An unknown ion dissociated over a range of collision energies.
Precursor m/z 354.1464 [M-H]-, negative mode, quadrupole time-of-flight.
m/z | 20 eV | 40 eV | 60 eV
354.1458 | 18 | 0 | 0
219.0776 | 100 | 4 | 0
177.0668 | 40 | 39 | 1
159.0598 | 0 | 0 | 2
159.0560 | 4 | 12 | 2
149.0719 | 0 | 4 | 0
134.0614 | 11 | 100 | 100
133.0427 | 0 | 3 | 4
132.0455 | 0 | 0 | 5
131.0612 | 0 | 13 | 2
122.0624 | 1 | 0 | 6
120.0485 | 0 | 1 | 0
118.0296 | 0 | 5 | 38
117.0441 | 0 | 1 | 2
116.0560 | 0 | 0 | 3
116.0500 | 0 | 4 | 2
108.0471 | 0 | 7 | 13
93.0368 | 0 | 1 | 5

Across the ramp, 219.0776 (C11H11N2O3-) is the base peak at the low end and 134.0614 (C8H8NO-) at the high end.
FRAGMENTS	219.0776 C11H11N2O3-; 177.0668 C9H9N2O2-; 159.0560 C9H7N2O-; 134.0614 C8H8NO-; 131.0612 C8H7N2-; 118.0296 C7H4NO-; 108.0471 C6H6NO-
FORMULA	C19H21N3O4
SMILES	CC(=O)N1CC(C(=O)NCc2c(C)cc(C)[nH]c2=O)Oc2ccccc21
